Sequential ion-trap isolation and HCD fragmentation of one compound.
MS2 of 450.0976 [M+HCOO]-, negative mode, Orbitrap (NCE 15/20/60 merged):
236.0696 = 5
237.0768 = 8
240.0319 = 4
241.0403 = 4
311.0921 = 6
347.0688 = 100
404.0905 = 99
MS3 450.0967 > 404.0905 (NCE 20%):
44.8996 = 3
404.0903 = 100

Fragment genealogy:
C22H17ClN5O4- -(CH2O2)-> C21H15ClN5O2-
Question: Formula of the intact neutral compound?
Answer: C21H16ClN5O2
Question: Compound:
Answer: 4-{2-[(4-CHLOROPHENYL)AMINO]-1H-1,3-BENZODIAZOLE-5-CARBONYL}-N-METHYLPYRIDINE-2-CARBOXAMIDE
Question: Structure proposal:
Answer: CNC(=O)c1cc(C(=O)c2ccc3nc(Nc4ccc(Cl)cc4)[nH]c3c2)ccn1
